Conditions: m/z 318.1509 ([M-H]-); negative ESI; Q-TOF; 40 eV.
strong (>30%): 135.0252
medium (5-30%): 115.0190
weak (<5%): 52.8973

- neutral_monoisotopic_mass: 319.1584
- From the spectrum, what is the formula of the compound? C18H22FNO3
- Give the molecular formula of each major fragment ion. 135.0252 C8H4FO-, 115.0190 C8H3O-
- Molecular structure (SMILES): O=C(NCC1(CCO)CCCCC1)c1cc2cc(F)ccc2o1
